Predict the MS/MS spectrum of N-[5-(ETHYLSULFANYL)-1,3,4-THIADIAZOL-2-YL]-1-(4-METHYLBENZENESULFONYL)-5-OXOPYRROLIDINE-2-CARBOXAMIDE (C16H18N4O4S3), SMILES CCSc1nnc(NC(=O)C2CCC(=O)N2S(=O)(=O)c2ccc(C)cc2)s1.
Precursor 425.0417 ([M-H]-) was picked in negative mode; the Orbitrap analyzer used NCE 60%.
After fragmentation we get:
strong (>30%): 155.0163 122.0353
medium (5-30%): 278.0593 63.9618 [O2S-] 57.9751
weak (<5%): 107.0244 [C5H3N2O-] 147.0305 170.0272 91.0547 [C7H7-]
